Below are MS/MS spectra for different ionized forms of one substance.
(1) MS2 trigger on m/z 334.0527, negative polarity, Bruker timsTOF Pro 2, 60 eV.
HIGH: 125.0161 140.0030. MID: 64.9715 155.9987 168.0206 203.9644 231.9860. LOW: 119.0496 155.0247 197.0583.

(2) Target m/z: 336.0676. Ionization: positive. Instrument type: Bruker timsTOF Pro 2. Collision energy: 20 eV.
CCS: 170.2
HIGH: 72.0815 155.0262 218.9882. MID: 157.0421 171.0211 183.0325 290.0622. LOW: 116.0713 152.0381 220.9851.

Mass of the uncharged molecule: 335.0600 from 334.0527 as [M-H]-; 335.0603 from 336.0676 as [M+H]+.
- Which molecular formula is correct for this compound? C13H18ClNO5S
- What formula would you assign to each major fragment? from the [M+H]+ precursor, 290.0622 C12H17ClNO3S+, 218.9882 C8H8ClO3S+, 157.0421 C8H10ClO+, 155.0262 C8H8ClO+, 72.0815 C4H10N+
- Candidate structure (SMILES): CCCN(CC(=O)O)S(=O)(=O)c1cc(Cl)c(OC)cc1C
- Chemical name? 2-(N-propyl-5-chloro-4-methoxy-2-methylbenzenesulfonamido)acetic acid
